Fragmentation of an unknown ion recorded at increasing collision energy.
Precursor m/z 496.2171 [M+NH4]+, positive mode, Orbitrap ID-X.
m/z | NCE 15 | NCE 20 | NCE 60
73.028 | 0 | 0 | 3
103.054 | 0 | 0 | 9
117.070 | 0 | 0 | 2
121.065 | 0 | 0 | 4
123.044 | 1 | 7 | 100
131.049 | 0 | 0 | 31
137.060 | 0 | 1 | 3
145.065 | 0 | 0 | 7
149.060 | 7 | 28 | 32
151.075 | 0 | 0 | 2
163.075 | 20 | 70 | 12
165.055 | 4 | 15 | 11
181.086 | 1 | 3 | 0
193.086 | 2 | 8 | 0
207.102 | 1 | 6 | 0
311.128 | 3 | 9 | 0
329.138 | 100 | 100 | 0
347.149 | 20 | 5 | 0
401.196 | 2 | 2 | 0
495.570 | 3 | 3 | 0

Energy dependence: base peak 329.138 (C19H21O5+) at low CE -> 123.044 (C7H7O2+) at high CE.
- Exercise: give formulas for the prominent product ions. 347.149 C19H23O6+, 329.138 C19H21O5+, 165.055 C9H9O3+, 163.075 C10H11O2+, 149.060 C9H9O2+, 131.049 C9H7O+, 123.044 C7H7O2+
- Neutral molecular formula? C24H30O10
- Assign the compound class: Linear diarylheptanoids
- Biosynthetic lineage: Shikimates and Phenylpropanoids > Diarylheptanoids > Linear diarylheptanoids
- Candidate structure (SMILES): O=C(CCc1ccc(O)c(O)c1)CC(CCc1ccc(O)c(O)c1)OC1OCC(O)C(O)C1O
- State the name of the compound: Oregonin
- Source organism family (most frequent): Betulaceae
